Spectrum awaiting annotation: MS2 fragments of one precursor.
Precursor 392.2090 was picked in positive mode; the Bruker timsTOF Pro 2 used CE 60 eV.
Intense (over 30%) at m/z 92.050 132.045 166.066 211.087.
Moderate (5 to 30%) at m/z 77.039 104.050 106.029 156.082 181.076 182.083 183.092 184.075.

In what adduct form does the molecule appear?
[M+H]+
Elemental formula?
C22H25N5O2
Translate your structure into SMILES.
Cn1cc(C2CN(C(=O)c3ccccc3NCc3cccnc3)CC2CO)cn1
Identity:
[(3S,4R)-4-(1-methyl-1H-pyrazol-4-yl)-1-(2-{[(pyridin-3-yl)methyl]amino}benzoyl)pyrrolidin-3-yl]methanol
